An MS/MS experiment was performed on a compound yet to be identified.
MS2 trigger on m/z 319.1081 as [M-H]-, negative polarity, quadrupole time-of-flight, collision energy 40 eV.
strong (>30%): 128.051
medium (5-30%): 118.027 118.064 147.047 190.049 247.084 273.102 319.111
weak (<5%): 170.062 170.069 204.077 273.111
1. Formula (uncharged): C19H16N2O3
2. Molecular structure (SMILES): C(Cc1ccc(NC(=O)c2ccc3ncccc3c2)cc1)C(=O)O
